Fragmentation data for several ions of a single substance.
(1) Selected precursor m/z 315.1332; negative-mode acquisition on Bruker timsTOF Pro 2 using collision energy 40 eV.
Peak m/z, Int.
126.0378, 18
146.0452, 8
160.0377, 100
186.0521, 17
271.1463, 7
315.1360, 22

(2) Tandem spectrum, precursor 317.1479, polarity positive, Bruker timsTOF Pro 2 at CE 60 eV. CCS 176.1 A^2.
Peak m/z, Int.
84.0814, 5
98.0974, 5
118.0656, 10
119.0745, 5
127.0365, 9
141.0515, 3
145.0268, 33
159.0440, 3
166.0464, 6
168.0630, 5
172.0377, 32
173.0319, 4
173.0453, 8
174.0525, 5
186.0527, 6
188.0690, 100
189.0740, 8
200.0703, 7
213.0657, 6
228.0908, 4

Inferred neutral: 316.1405 from 315.1332 as [M-H]-, 316.1406 from 317.1479 as [M+H]+
1. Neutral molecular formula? C15H19F3N2O2
2. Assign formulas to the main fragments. from the [M+H]+ precursor, 188.0690 C9H9F3N+; 173.0453 C8H6F3N+; 172.0377 C8H5F3N+; 145.0268 C7H4F3+; 118.0656 C8H8N+
3. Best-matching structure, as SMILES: CCC(C(=O)O)N1CCN(c2cccc(C(F)(F)F)c2)CC1
